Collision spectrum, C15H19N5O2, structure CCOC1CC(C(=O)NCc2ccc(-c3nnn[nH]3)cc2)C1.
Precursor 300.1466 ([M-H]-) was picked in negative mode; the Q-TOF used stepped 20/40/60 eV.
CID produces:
minor (0-5%): [118.066	119.050]
dominant (30-100%): [96.045	142.087	272.140	300.147]
CCS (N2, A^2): 200.2
